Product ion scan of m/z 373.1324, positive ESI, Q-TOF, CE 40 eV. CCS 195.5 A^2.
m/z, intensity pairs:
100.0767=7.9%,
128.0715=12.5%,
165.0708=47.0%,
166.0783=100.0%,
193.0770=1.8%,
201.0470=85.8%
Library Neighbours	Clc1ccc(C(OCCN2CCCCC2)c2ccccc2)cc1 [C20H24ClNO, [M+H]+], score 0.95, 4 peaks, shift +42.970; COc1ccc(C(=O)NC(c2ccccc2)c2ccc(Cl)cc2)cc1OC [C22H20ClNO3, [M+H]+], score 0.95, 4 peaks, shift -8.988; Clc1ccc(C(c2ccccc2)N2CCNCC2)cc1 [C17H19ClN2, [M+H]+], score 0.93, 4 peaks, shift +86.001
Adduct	[M+H]+
Candidate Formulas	C10H21F5N4O3S (-0.9 ppm), C16H14F2N8O (-2.0 ppm), C20H21ClN2O3 (+2.8 ppm), C10H21FN6O6S (+6.4 ppm), C16H22F5O2P (-7.1 ppm); 112 CHNOPSFCl formulas within 10 ppm
Formula	C20H21ClN2O3
Fragments	201.0470 C13H10Cl+, 166.0783 C13H10+, 165.0708 C13H9+, 128.0715 C6H10NO2+, 100.0767 C5H10NO+
Smiles	c1(C(NC(=O)CN2CCCC2C(=O)O)c2cccc(Cl)c2)ccccc1
